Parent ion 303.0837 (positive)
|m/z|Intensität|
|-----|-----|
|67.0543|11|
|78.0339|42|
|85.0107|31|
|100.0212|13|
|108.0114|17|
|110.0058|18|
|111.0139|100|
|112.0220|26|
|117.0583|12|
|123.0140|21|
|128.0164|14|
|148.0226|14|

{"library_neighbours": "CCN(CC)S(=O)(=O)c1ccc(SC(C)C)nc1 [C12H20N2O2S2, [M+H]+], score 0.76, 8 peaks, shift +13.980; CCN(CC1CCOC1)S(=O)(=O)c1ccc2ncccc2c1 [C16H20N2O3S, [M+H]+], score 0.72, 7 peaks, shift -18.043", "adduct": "[M+H]+", "formula": "C12H18N2O3S2", "fragments": "148.0226 C8H6NS+, 123.0140 C6H5NS+, 112.0220 C5H6NS+, 111.0139 C5H5NS+, 110.0058 C5H4NS+, 108.0114 C2H6NO2S+, 85.0107 C4H5S+, 78.0339 C5H4N+", "smiles": "CN(C)S(=O)(=O)c1ccc(SCC2CCCO2)nc1", "name": "N,N-dimethyl-6-{[(oxolan-2-yl)methyl]sulfanyl}pyridine-3-sulfonamide", "instrument": "Bruker timsTOF Pro 2", "collision_energy": "60 eV", "ccs": "167.7"}
